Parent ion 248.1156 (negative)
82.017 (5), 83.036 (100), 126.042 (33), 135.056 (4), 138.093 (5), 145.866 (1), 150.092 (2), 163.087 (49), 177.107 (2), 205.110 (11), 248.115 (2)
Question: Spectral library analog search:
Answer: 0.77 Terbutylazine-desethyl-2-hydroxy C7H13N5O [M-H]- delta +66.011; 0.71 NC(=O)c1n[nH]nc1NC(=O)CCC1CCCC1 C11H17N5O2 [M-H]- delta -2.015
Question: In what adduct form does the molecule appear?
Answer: [M-H]-
Question: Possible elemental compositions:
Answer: C11H15N5O2 (+1.2 ppm), C11H23NOS2 (+3.1 ppm), C6H16ClN9 (+4.6 ppm), C9H20N3O3P (-5.4 ppm), C10H19NO6 (+6.6 ppm); 8 CHNOPSFCl formulas within 10 ppm
Question: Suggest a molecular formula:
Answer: C11H15N5O2
Question: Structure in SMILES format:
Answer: NC(=O)c1[nH]nnc1NC(=O)CC1C=CCCC1
Question: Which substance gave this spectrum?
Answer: 4-[2-(cyclohex-2-en-1-yl)acetamido]-1H-1,2,3-triazole-5-carboxamide
Question: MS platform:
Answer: Bruker timsTOF Pro 2
Question: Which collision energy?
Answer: 40 eV
Question: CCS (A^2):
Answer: 158.7
